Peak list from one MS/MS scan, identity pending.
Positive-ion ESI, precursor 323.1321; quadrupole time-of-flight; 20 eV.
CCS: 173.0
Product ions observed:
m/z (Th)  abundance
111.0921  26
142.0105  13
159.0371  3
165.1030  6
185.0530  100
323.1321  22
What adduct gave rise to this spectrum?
[M+H]+
Neutral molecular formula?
C15H16F2N4O2
Proposed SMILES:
CC(NC(=O)c1ncc(F)cc1F)c1nc(C2CCCC2)no1
